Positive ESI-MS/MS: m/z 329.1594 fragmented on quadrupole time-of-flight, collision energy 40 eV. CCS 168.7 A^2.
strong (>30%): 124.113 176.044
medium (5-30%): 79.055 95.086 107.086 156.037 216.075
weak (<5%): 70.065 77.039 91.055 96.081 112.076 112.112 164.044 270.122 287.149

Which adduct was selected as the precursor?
[M+H]+
Calculated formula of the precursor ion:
C15H20F3N4O+
Formula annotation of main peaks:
216.075 C9H9F3N3+, 176.044 C6H5F3N3+, 124.113 C8H14N+, 95.086 C7H11+, 79.055 C6H7+
Identify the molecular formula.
C15H19F3N4O
Groups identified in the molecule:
amide; aniline nitrogen; pyrrolidine; pyrimidine; trifluoromethyl
Translate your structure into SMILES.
CC(=O)N1CCCC1C1CCCN1c1nccc(C(F)(F)F)n1
Identify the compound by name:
1-{1'-[4-(trifluoromethyl)pyrimidin-2-yl]-[2,2'-bipyrrolidin]-1-yl}ethan-1-one
